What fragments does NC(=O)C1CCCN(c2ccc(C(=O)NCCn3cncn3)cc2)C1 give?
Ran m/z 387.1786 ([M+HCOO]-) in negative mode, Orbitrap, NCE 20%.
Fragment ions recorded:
Intense (> 30 %)	341.1730 [C17H21N6O2-] 44.9978
Moderate (5–30 %)	68.0251 [C2H2N3-]
